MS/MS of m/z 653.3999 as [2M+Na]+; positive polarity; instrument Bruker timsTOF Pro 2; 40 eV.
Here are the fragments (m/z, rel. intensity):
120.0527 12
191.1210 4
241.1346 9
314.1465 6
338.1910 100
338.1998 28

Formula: C17H25N5O
Fragments: 120.0527 C4H7N3Na+
Smiles: c1c(C)cc(C)c(CNC(=O)NCCn2cnnc2CC)c1C
